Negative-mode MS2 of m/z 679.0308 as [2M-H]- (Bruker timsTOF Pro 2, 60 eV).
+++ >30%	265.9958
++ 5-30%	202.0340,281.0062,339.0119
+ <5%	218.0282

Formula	C13H12N2O5S2
Fragments	281.0062 C11H9N2O3S2-, 265.9958 C11H8NO3S2-, 202.0340 C11H8NOS-
Smiles	O=C(O)CNS(=O)(=O)c1cccc(NC(=O)c2ccsc2)c1
Name	2-[3-(thiophene-3-amido)benzenesulfonamido]acetic acid
